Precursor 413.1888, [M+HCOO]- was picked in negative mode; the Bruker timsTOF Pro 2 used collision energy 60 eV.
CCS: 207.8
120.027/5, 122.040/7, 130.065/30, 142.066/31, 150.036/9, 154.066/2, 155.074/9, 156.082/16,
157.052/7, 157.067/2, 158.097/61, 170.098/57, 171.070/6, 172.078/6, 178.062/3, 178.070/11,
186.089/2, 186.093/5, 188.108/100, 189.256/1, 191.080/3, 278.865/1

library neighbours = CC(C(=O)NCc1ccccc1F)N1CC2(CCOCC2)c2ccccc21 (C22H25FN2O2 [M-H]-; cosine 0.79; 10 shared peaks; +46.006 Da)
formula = C22H25FN2O2
precursor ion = C23H26FN2O4-
fragments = 188.108 C12H14NO-; 170.098 C12H12N-; 158.097 C11H12N-
groups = amide, aniline nitrogen, benzene ring, aryl fluoride
smiles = CC(C(=O)NCc1ccc(F)cc1)N1CC2(CCOCC2)c2ccccc21
